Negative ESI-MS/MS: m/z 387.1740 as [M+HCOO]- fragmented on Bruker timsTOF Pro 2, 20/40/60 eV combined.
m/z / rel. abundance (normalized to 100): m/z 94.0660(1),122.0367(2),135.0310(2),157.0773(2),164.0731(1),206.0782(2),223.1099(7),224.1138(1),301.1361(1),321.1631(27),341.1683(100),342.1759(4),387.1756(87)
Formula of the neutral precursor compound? C17H24F2N2O3. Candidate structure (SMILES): COc1ccc(C(C)NC(=O)NC2CCC(F)(F)CC2)cc1OC.
